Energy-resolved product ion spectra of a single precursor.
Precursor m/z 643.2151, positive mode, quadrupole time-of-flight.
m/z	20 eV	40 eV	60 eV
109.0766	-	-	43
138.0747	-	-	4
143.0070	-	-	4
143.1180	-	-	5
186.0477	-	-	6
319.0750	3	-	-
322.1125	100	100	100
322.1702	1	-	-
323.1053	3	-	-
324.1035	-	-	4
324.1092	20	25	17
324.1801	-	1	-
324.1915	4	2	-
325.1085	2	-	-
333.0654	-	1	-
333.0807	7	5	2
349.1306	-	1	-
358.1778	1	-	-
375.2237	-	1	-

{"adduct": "[2M+H]+", "fragments": "109.0766 C6H9N2+", "formula": "C16H17ClFN3O", "smiles": "c1cc(Cl)c(F)cc1C1CC1NC(=O)Cc1c(C)n[nH]c1C"}
